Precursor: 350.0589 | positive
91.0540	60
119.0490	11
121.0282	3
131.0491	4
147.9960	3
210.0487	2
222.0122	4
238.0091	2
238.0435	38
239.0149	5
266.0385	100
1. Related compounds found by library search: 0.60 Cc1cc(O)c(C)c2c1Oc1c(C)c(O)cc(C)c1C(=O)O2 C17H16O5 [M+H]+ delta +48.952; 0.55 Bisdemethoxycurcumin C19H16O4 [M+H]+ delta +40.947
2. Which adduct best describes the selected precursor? [M+H]+
3. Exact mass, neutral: 349.0517
4. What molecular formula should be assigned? C17H13ClFNO4
5. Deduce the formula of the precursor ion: C17H14ClFNO4+
6. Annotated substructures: ester, benzene ring, pyridine, aryl fluoride, aryl chloride, alkyne
7. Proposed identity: Clodinafop-Propargyl
8. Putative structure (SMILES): C#CCOC(=O)C(C)Oc1ccc(Oc2ncc(Cl)cc2F)cc1
9. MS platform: Orbitrap ID-X
10. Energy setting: 30% (normalized)
